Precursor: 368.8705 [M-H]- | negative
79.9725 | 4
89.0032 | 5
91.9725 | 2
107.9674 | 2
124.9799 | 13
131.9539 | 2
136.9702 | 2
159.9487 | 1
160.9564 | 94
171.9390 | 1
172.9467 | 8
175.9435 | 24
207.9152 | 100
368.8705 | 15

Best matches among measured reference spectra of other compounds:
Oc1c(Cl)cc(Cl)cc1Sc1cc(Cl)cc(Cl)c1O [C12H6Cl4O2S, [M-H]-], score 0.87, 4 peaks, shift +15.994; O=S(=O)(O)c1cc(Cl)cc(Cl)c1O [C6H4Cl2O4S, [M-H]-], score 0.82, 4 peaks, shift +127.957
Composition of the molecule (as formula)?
C12H6Cl4O3S
Give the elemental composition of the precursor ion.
C12H5Cl4O3S-
What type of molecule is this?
Benzene and substituted derivatives / Phenyl sulfoxides
Compound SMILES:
[O-][S+](c1cc(Cl)cc(Cl)c1O)c1cc(Cl)cc(Cl)c1O
Compound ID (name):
Bithionoloxide
MS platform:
Orbitrap ID-X, MSn scans merged into one pseudo-MS2
CE:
merged NCE 20/30/40/60
